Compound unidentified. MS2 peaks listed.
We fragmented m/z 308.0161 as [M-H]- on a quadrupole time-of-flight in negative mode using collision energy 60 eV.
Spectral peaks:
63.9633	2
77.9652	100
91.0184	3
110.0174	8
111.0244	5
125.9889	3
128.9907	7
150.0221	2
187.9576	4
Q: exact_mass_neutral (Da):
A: 309.0238
Q: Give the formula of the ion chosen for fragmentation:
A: C11H12ClFNO4S-
Q: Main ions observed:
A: 187.9576 C6H3ClNO2S-; 128.9907 C6H3ClF-; 77.9652 NO2S-
Q: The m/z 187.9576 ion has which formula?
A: C6H3ClNO2S-
Q: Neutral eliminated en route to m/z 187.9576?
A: C5H9FO2
Q: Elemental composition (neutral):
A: C11H13ClFNO4S
Q: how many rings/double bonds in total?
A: 5
Q: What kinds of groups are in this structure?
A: carboxylic acid, sulfonamide, benzene ring, aryl fluoride, aryl chloride
Q: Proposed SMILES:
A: CC(C)C(NS(=O)(=O)c1c(F)cccc1Cl)C(=O)O
Q: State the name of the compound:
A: (2R)-2-(2-chloro-6-fluorobenzenesulfonamido)-3-methylbutanoic acid
